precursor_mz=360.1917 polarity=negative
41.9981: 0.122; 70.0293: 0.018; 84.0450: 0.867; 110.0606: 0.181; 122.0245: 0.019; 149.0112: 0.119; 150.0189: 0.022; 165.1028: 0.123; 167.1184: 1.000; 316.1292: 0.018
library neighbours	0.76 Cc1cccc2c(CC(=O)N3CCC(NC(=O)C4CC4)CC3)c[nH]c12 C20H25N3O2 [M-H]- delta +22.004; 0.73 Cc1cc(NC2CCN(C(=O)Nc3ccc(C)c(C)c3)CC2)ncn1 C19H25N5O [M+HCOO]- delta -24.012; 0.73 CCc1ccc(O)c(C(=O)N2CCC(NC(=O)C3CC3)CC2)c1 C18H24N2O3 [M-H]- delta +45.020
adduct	[M-H]-
neutral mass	361.2002
candidate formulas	C20H28FN3S (+0.5 ppm), C18H30F2NO2P (+2.1 ppm), C19H27N3O4 (-3.3 ppm), C15H23N9O2 (+4.2 ppm), C11H28FN5O7 (+4.7 ppm); 19 CHNOPSFCl formulas within 5 ppm
formula	C19H27N3O4
rdbe	8
groups	amide, methoxy, urea, benzene ring, piperidine
smiles	CCOc1cc(NC(=O)N2CCC(NC(=O)C3CC3)CC2)ccc1OC
instrument	Orbitrap ID-X
collision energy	NCE 60%
